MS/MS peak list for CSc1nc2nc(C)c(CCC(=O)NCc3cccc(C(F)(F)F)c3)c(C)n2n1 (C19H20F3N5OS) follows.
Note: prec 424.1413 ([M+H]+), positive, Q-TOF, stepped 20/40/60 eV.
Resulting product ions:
{"mz_values": [133.0746, 148.0749, 159.0433, 160.0752, 161.0830, 175.0986, 203.0928, 207.0707, 209.0560, 249.0807, 338.1405, 404.1353, 424.1416], "intensity_values": [3, 3, 7, 3, 16, 22, 3, 12, 3, 6, 2, 7, 100], "label": ["", "C9H10NO+", "", "C10H10NO+", "", "", "C10H11N4O+", "", "", "C11H13N4OS+", "C18H17FN5O+", "C19H20F2N5OS+", "C19H21F3N5OS+"]}
Ion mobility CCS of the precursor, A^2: 185.5
